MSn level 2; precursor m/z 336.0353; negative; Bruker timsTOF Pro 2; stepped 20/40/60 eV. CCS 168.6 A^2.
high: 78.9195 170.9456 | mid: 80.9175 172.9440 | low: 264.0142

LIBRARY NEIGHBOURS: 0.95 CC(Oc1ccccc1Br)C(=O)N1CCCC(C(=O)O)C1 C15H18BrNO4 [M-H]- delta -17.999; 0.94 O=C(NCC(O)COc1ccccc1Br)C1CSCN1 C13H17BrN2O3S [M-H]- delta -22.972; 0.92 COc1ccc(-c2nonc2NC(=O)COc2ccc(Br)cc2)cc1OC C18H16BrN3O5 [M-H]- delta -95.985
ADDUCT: [M-H]-
NEUTRAL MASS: 337.0426
FORMULA: C14H16BrN3O2
FRAGMENTS: 170.9456 C6H4BrO-, 78.9195 Br-
SMILES: c1ccc(OC(C)C(=O)NCc2ccnn2C)c(Br)c1
